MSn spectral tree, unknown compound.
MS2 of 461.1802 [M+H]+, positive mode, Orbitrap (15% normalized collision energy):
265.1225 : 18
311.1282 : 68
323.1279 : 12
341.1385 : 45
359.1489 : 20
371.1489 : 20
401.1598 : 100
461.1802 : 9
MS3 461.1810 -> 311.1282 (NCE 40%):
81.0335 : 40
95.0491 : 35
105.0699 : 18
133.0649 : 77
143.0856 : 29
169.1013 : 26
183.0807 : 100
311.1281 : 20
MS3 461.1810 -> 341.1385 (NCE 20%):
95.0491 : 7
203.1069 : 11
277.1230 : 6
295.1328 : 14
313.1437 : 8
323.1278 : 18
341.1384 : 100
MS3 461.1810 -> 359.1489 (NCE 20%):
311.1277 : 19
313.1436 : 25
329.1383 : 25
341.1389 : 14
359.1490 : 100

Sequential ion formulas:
C24H29O9+ -(C5H10O5)-> C19H19O4+
C24H29O9+ -(C4H8O4)-> C20H21O5+
C24H29O9+ -(C4H6O3)-> C20H23O6+
FORMULA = C24H28O9
SMILES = CC(=O)OCC12C(=O)CC(C)C3(CC(c4ccoc4)OC3=O)C1CCC(OC(C)=O)C21CO1
NAME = Teucryeminone
REPORTED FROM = Teucrium yemense, Teucrium brevifolium
